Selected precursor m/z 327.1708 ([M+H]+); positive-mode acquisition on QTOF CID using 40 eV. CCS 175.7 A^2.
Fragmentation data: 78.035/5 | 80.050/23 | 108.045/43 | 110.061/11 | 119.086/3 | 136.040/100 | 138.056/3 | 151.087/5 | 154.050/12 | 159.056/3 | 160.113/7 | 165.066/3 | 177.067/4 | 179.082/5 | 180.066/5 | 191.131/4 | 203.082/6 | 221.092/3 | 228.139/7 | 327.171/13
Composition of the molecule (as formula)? C19H22N2O3. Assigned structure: CCc1ccc(C2CN(C(=O)c3ccn(C)c(=O)c3)CCO2)cc1.
